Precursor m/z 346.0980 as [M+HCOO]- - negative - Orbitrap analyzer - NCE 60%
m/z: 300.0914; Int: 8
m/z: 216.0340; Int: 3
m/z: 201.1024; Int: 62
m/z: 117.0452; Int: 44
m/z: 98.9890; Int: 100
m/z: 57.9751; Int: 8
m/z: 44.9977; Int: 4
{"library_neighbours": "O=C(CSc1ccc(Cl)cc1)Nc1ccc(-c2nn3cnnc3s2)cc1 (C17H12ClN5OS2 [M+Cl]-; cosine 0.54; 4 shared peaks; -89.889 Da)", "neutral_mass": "301.0997", "formula": "C14H15N5OS", "fragments": "300.0914 C14H14N5OS-; 216.0340 C9H6N5S-", "neutral_losses": "CH2O2 (formic acid from the adduct) to 300.0914", "rdbe": "10", "smiles": "c1ccc(NC(=O)CC(C)C)cc1-c1nn2cnnc2s1"}
